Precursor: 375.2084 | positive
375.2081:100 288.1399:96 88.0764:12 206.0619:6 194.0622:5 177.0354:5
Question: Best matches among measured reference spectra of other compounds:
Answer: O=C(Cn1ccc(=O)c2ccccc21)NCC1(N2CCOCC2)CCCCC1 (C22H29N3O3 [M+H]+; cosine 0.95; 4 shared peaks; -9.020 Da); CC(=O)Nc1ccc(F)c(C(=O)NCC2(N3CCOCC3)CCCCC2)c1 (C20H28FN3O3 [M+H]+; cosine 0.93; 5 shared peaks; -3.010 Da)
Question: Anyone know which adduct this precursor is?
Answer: [M+H]+
Question: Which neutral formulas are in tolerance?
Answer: C16H30F4N2OS (-1.0 ppm), C21H27FN2O3 (+1.5 ppm), C19H32FO4P (-2.9 ppm), C16H27F5N2O2 (+5.0 ppm), C19H26F4N2O (+8.0 ppm); 62 CHNOPSFCl formulas within 10 ppm
Question: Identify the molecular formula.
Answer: C21H27FN2O3
Question: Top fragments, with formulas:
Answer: 288.1399 C17H19FNO2+; 206.0619 C11H9FNO2+; 194.0622 C10H9FNO2+; 177.0354 C10H6FO2+; 88.0764 C4H10NO+
Question: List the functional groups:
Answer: amide; tertiary amine; benzene ring; morpholine; furan; aryl fluoride
Question: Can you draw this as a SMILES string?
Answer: O=C(NCC1(N2CCOCC2)CCCCC1)c1oc2c(F)cccc2c1C
Question: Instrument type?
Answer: Bruker timsTOF Pro 2
Question: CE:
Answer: 20 eV
Question: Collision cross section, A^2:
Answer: 189.4
